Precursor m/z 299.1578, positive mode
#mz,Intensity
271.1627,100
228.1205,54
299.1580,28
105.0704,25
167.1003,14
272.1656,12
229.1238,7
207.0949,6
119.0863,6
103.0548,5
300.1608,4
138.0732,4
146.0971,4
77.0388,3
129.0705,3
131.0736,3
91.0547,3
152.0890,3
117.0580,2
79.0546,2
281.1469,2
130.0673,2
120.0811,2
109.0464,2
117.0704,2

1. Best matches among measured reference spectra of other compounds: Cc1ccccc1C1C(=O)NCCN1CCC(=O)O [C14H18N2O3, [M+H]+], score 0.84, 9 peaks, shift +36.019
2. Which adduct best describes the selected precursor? [M+H]+
3. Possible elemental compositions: C10H26N4O2S2 (+2.7 ppm), C15H20F2N2O2 (+4.2 ppm), C8H23N6O4P (-4.4 ppm), C9H23ClN6O3 (-5.0 ppm); 27 CHNOPSFCl formulas within 10 ppm
4. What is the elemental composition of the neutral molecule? C15H20F2N2O2
5. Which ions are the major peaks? 271.1627 C14H21F2N2O+; 228.1205 C12H16F2NO+; 207.0949 C8H13F2N2O2+; 167.1003 C6H13F2N2O+; 146.0971 C7H13FNO+; 138.0732 C5H10F2NO+; 105.0704 C8H9+; 103.0548 C5H8FO+
6. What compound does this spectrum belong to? 4-[2-(2,2-difluoroethoxy)ethyl]-3-(2-methylphenyl)piperazin-2-one
7. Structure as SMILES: Cc1ccccc1C1C(=O)NCCN1CCOCC(F)F
8. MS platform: Bruker timsTOF Pro 2
9. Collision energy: stepped 20/40/60 eV
10. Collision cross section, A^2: 163.2
